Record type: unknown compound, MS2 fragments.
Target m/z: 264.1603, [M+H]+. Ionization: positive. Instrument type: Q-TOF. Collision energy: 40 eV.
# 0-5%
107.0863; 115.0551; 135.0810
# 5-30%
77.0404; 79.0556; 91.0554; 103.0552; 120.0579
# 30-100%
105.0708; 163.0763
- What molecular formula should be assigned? C15H21NO3
- Compound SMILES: COc1c(C)cc(C(=O)N2CCCC2CO)cc1C
